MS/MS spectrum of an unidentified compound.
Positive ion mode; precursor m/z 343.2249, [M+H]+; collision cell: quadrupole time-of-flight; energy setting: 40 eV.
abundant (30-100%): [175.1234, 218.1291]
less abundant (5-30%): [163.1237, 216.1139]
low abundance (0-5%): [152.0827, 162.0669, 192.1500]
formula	C18H26N6O
groups	aniline nitrogen; urea; pyridine; piperidine; pyrazole
smiles	Cn1cc(CCNC(=O)NCc2ccc(N3CCCCC3)nc2)cn1
